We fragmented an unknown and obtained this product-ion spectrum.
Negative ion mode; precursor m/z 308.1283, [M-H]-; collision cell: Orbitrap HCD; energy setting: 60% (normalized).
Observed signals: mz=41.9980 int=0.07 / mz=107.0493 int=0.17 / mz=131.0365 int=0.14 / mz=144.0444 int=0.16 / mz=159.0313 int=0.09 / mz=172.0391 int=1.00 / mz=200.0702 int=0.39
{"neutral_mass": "309.1365", "formula": "C19H19NO3", "rdbe": "11", "smiles": "O=c1c(CCCOCc2ccccc2)c(O)[nH]c2ccccc12"}
